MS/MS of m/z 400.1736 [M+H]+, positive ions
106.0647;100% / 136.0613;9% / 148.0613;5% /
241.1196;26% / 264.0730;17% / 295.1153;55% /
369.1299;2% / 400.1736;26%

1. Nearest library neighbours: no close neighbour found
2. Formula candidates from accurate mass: C12H26ClF4N5O3 (+0.7 ppm), C16H30ClNO8 (+0.8 ppm), C18H21N7O4 (+2.1 ppm), C22H25NO6 (-4.7 ppm), C13H27FN5O6P (-4.9 ppm); 48 CHNOPSFCl formulas within 5 ppm
3. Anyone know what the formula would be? C18H21N7O4
4. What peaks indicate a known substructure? 136.0613 = protonated adenine
5. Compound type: Purine nucleosides
6. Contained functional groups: amide, alcohol, aniline nitrogen, benzene ring, imidazole, pyrimidine
7. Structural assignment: CNC(=O)C1OC(n2cnc3c(NCc4ccc(N)cc4)ncnc32)C(O)C1O
8. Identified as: Ab-meca
9. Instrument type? Orbitrap ID-X
10. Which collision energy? NCE 20
